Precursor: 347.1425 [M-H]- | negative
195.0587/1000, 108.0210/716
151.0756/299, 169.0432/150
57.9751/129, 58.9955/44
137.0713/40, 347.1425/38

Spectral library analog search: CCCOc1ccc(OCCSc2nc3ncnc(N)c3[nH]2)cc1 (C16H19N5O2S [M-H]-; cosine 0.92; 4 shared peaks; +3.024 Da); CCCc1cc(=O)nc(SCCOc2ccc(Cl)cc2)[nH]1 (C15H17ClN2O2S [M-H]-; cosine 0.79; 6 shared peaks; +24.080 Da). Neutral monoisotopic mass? 348.1508. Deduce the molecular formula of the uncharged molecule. C18H24N2O3S. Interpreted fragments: 195.0587 C9H11N2OS-; 151.0756 C9H11O2-; 108.0210 C6H4O2-. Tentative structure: CCc1c(C)[nH]c(SCCOc2ccc(OC(C)C)cc2)nc1=O. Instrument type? Orbitrap ID-X. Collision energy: NCE 15/20/60 merged.
